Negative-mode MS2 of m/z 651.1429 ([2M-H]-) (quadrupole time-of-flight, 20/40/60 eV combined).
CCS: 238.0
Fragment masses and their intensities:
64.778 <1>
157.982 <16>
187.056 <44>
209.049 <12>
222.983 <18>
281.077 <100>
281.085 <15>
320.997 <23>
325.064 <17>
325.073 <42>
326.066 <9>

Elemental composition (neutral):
C14H15FN2O4S
Structure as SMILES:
C(C1CC1)N(CCC#N)S(=O)(=O)c1ccc(C(=O)O)cc1F
So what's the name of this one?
4-[(2-cyanoethyl)(cyclopropylmethyl)sulfamoyl]-3-fluorobenzoic acid
